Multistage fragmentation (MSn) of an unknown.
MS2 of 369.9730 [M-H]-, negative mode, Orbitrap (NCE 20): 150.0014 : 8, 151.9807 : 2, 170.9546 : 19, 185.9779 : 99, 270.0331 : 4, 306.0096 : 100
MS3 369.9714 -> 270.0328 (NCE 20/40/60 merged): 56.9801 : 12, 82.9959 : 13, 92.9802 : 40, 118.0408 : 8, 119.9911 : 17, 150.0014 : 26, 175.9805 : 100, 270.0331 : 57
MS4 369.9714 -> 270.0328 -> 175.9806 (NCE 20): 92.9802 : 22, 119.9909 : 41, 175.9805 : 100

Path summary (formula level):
C13H9ClN3O4S2- -(ClHO2S)-> C13H8N3O2S- -(C5H6N2)-> C8H2NO2S-
Q: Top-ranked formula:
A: C13H10ClN3O4S2
Q: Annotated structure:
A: N(C(=O)C1=C(O)c2sc(Cl)cc2S(=O)(=O)N1C)c1ccccn1
Q: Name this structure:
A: Lornoxicam
